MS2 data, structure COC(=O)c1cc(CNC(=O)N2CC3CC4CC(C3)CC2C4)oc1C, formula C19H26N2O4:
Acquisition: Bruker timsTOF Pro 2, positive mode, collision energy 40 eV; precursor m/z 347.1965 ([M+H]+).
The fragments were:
* 93.070 -> 5,
* 107.086 -> 4,
* 121.029 -> 27,
* 133.101 -> 2,
* 135.117 -> 60,
* 150.128 -> 14,
* 153.055 -> 31,
* 178.123 -> 100,
* 195.150 -> 5
